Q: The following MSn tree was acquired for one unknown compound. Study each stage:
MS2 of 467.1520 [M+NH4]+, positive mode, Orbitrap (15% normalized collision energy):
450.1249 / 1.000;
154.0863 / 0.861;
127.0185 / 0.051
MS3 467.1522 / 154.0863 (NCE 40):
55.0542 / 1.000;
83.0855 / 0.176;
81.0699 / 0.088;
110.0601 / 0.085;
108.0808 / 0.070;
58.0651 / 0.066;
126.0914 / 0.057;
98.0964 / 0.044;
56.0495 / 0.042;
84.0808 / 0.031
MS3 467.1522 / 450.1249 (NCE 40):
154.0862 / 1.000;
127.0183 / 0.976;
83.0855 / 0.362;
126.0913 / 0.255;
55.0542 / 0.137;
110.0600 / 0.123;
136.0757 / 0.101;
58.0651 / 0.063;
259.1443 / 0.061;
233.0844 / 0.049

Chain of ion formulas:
C21H28ClN4O4S+, minus C13H16ClN3O2S gives C8H12NO2+
C21H28ClN4O4S+, minus H3N gives C21H25ClN3O4S+
Formula	C21H24ClN3O4S
Smiles	CCC1CC(C(=O)Nc2ccc(C)c(S(=O)(=O)Nc3ccc(Cl)cc3)c2)CC(=O)N1
